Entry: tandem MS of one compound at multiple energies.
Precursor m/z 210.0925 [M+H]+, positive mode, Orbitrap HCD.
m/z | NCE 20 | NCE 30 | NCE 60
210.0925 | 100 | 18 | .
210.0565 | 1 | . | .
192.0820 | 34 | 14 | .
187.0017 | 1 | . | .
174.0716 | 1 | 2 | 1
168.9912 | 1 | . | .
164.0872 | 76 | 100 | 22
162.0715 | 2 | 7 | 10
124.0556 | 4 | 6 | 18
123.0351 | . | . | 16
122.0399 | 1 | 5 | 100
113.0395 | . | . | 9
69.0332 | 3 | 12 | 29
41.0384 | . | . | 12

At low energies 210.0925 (C11H13FNO2+) dominates the spectrum; 122.0399 (C7H5FN+) does so at high energies.
1. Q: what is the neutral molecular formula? C11H12FNO2
2. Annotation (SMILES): O=C(O)C1CCN(c2ccccc2F)C1
3. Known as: 1-(2-fluorophenyl)pyrrolidine-3-carboxylic acid
